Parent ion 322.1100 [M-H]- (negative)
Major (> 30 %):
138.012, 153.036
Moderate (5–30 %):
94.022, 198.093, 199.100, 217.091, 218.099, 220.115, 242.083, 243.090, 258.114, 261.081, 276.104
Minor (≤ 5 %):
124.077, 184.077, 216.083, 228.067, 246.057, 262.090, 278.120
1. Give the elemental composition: C16H18FNO5
2. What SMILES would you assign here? COC(=O)c1cc(F)cc(C(=O)N2CCCC(C)C2C(=O)O)c1
3. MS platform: Bruker timsTOF Pro 2
4. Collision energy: 40 eV
5. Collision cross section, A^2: 175.7
